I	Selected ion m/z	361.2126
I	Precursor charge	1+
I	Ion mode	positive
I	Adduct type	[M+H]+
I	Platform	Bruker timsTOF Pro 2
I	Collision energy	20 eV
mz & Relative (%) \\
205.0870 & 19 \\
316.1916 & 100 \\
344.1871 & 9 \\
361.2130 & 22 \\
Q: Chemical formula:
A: C20H28N2O4
Q: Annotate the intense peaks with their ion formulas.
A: 344.1871 C20H26NO4+; 316.1916 C19H26NO3+; 205.0870 C12H13O3+
Q: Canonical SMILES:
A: NC(=O)C1CCC(CNC(=O)c2cccc(OCC3CCCO3)c2)CC1
